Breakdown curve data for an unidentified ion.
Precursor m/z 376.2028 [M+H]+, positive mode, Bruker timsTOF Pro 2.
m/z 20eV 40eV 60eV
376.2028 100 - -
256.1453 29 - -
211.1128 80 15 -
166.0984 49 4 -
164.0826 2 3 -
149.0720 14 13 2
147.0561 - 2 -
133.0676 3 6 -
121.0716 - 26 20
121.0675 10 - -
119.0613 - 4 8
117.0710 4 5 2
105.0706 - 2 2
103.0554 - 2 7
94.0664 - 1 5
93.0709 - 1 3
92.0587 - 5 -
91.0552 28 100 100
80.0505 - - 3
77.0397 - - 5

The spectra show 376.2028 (C23H26N3O2+) as the strongest signal at low energy, with 91.0552 (C7H7+) taking its place at high energy.
What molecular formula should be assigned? C23H25N3O2. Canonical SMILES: O(Cc1ccccc1)c1cccc(C(C)NC(=O)C2CC2c2cnn(C)c2)c1.
